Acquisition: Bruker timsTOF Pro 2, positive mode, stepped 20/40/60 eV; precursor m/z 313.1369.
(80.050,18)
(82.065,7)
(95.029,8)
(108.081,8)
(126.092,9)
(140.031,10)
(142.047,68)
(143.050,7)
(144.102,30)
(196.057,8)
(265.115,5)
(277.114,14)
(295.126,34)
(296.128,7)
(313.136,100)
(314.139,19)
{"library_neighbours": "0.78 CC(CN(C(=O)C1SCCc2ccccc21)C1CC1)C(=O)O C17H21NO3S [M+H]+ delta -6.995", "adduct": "[M+H]+", "neutral_mass": "312.1285", "candidate_formulas": "C18H20N2OS (0.0 ppm), C10H24N4O3S2 (+2.1 ppm), C15H18F2N2O3 (+3.4 ppm), C20H21ClO (+4.9 ppm), C13H18ClFN6 (+9.8 ppm); 42 CHNOPSFCl formulas within 10 ppm", "formula": "C15H18F2N2O3", "smiles": "O=C1C(N2CC(O)CC2CO)CCN1c1c(F)cccc1F"}
